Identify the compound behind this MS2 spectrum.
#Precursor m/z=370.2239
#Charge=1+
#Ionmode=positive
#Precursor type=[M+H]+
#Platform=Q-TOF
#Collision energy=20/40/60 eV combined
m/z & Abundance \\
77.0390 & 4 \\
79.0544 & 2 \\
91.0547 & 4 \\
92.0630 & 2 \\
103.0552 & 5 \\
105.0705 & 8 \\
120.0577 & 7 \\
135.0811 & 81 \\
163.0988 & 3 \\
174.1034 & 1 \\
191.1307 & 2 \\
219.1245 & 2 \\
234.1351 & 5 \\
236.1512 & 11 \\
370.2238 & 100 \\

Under [M+H]+, neutral M equals 370.2239 - 1.0073 = 369.2166 Da.
Of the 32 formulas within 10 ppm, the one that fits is C20H27N5O2 (+0.4 ppm, RDBE 10).
Top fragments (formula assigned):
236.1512 C11H18N5O+, loss of C9H10O
234.1351 C11H16N5O+, loss of C9H12O
135.0811 C9H11O+, loss of C11H17N5O
120.0577 C6H6N3+, loss of C14H22N2O2
105.0705 C8H9+, loss of C12H19N5O2
103.0552 C8H7+, loss of C12H21N5O2
91.0547 C7H7+, loss of C13H21N5O2; benzyl/tropylium
77.0390 C6H5+, loss of C14H23N5O2; phenyl
Assign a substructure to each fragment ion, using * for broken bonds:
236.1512 *NC1CCN(c2nc(C(N)=O)nc(C)c2C)C1
234.1351 *NC1CCN(c2nc(C(N)=O)nc(C)c2C)C1
135.0811 *Cc1ccc(C)c(OC)c1
105.0705 *Cc1ccc(C)c(*)c1
Final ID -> COc1cc(CNC2CCN(c3nc(C(N)=O)nc(C)c3C)C2)ccc1C | C20H27N5O2
